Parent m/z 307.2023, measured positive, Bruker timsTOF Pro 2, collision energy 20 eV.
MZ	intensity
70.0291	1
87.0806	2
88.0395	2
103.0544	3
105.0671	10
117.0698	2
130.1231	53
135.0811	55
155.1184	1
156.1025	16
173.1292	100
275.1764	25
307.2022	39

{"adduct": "[M+H]+", "formula": "C17H26N2O3", "smiles": "C1N(C(=O)NC(COC)c2ccccc2)CCOC1(C)CC"}
